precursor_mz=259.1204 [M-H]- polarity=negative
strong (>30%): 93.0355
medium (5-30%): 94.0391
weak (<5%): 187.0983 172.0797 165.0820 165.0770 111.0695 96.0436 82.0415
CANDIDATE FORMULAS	C13H16N4O2 (+1.3 ppm), C10H17FN4O3 (-3.0 ppm), C13H24OS2 (+3.1 ppm), C12H21ClN2O2 (-5.7 ppm), C12H20O6 (+6.5 ppm); 11 CHNOPSFCl formulas within 10 ppm
FORMULA	C13H16N4O2
FRAGMENTS	93.0355 C6H5O-
GROUPS	amide, benzene ring
SMILES	Cc1nc(NC(=O)C(C)Oc2ccccc2)n(C)n1
INSTRUMENT	Bruker timsTOF Pro 2
COLLISION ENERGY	40 eV
CCS	163.5
